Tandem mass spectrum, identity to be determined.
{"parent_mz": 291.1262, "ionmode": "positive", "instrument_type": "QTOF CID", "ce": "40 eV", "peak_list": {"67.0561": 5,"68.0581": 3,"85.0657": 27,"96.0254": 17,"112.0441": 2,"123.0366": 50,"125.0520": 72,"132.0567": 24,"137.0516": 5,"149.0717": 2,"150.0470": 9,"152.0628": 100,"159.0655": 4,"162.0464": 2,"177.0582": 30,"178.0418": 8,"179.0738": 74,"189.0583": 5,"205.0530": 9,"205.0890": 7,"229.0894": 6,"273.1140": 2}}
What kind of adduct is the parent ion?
[M+H]+
Provide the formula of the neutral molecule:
C14H15FN4O2
Suggested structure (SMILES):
O=C(Nc1cnn(-c2ncccc2F)c1)C1CCOCC1
